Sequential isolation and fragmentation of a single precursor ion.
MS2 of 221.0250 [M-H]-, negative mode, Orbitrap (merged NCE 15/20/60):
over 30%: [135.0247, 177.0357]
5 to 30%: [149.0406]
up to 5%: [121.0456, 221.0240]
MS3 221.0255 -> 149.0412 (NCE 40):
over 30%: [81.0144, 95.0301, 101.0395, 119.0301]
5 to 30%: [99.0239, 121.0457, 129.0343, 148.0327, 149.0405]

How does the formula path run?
C11H6FO4- -(C2O3)-> C9H6FO-
formula: C11H7FO4
smiles: Cc1c(C(=O)O)c(=O)oc2cc(F)ccc12
